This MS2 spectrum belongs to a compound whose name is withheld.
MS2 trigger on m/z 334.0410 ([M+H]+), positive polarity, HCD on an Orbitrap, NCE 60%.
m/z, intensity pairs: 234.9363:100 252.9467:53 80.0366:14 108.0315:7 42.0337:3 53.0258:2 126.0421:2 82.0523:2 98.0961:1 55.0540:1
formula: C11H16IN3O
groups: amide; piperidine; pyrazole
smiles: C1CCN(C(=O)c2nn(C)cc2I)C(C)C1
name: (4-iodo-1-methyl-1H-pyrazol-3-yl)(2-methylpiperidin-1-yl)methanone
